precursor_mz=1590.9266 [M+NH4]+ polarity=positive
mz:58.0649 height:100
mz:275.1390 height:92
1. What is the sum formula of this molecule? C77H120N16O19
2. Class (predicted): Carboxylic acids and derivatives / Amino acids, peptides, and analogues
3. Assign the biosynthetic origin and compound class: Amino acids and Peptides; Oligopeptides
4. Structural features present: amide; alcohol; benzene ring; pyrrolidine
5. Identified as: Emerimicin IV
6. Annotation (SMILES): CCC(C)(NC(=O)C(CCC(N)=O)NC(=O)C1CC(O)CN1C(=O)C(C)(C)NC(=O)C(C)(C)NC(=O)C(CC(C)C)NC(=O)CNC(=O)C(NC(=O)C(C)(C)NC(=O)C(C)(C)NC(=O)C(C)(C)NC(=O)C(Cc1ccccc1)NC(C)=O)C(C)C)C(=O)N1CC(O)CC1C(=O)NC(C)(C)C(=O)NC(CO)Cc1ccccc1
7. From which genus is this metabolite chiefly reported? Emericellopsis
8. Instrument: Orbitrap ID-X
9. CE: stepped or merged NCE 15/20/60
